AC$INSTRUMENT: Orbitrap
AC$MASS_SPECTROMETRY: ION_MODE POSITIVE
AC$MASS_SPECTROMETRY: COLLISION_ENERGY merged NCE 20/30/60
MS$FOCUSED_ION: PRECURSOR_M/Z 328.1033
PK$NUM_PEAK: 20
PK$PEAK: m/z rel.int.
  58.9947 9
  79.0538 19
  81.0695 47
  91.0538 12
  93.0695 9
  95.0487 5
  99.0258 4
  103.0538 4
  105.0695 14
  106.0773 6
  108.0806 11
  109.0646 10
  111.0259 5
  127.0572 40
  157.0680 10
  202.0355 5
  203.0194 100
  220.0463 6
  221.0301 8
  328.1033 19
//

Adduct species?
[M+H]+
Molecular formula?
C15H21NO3S2
Structure, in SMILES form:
c1cc(C(C)(C)C)sc1S(=O)(=O)NC(=O)C1CC=CCC1
